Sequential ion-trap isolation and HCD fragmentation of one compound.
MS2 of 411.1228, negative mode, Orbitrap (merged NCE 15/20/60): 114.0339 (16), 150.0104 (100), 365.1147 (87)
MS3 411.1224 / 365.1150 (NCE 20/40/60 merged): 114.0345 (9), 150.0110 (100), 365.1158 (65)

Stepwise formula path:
C21H20ClN4O3-, minus CH2O2 gives C20H18ClN4O-
Adduct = [M+HCOO]-
Formula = C20H19ClN4O
Smiles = c1cc(CNC(=O)c2cc3cc(Cl)ccc3[nH]2)cc2ncn(CCC)c12
Name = 5-CHLORO-N-[(1-PROPYL-1H-1,3-BENZODIAZOL-5-YL)METHYL]-1H-INDOLE-2-CARBOXAMIDE
